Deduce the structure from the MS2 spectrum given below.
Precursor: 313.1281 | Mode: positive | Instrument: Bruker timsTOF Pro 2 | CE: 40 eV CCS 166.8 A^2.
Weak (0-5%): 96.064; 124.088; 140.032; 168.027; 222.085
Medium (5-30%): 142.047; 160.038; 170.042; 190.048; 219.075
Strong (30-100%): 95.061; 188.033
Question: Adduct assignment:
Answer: [M+H]+
Question: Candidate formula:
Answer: C14H15F3N4O
Question: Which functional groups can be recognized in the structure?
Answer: amide; pyridine; pyrazole; trifluoromethyl
Question: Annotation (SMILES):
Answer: Cc1nc(C(F)(F)F)ccc1C(=O)N(C)Cc1cnn(C)c1
